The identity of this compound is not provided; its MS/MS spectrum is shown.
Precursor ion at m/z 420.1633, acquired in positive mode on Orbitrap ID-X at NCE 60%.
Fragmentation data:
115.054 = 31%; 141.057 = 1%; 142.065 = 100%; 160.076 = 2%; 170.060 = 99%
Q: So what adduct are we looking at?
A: [M+H]+
Q: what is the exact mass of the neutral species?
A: 419.1569
Q: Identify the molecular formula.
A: C20H20F3N5O2
Q: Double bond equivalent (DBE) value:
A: 12
Q: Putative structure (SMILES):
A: Cn1c(C(F)(F)F)nn(C2CCN(C(=O)c3ccc(-n4cccc4)cc3)CC2)c1=O
